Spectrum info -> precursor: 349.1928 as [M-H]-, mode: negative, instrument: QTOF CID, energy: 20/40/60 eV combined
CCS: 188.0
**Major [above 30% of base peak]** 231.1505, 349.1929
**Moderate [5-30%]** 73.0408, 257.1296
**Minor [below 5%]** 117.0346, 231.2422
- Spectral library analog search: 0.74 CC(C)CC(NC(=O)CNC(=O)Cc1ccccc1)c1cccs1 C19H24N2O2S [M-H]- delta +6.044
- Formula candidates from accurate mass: C9H25F3N8O3 (-0.3 ppm), C22H26N2O2 (+1.9 ppm), C14H27F5N2O2 (+2.3 ppm), C12H27FN8OS (-3.4 ppm), C19H27F5 (-9.2 ppm); 34 CHNOPSFCl formulas within 10 ppm
- Molecular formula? C22H26N2O2
- Top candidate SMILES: CC1CCCc2ccccc2C1NC(=O)CNC(=O)Cc1ccccc1
